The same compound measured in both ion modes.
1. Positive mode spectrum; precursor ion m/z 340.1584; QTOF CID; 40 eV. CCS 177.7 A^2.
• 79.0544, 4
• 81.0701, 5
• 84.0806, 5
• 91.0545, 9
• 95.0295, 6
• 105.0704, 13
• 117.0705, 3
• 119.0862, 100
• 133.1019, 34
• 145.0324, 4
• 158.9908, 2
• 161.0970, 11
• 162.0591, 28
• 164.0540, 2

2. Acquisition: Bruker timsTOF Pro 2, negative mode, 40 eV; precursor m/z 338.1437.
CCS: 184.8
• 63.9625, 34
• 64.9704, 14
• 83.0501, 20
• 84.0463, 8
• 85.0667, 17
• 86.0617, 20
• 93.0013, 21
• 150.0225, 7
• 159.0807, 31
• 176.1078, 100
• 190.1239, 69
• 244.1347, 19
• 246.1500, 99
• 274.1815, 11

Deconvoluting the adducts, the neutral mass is 339.1511 from 340.1584 as [M+H]+; 339.1510 from 338.1437 as [M-H]-.
formula: C17H25NO4S
fragments: from the [M+H]+ precursor, 162.0591 C6H12NO2S+, 161.0970 C11H13O+, 133.1019 C10H13+, 119.0862 C9H11+, 105.0704 C8H9+
smiles: O=C(CCc1ccc(CC)cc1)NCC1(O)CCS(=O)(=O)CC1
